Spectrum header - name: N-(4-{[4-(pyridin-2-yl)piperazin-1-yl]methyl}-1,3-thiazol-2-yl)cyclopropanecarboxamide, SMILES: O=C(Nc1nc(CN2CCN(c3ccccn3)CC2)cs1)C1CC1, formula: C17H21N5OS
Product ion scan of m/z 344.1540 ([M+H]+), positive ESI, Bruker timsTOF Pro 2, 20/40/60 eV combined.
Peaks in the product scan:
30-100%: m/z 121.0763 [C7H9N2+]; 181.0437 [C8H9N2OS+]; 344.1542 [C17H22N5OS+]
5-30%: m/z 69.0336 [C4H5O+]; 78.0338 [C5H4N+]; 113.0171 [C4H5N2S+]; 147.0921 [C9H11N2+]; 154.0323; 162.1030 [C9H12N3+]; 164.1188 [C9H14N3+]
0-5%: m/z 95.0603 [C5H7N2+]; 301.1122 [C15H17N4OS+]
CCS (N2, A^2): 186.1
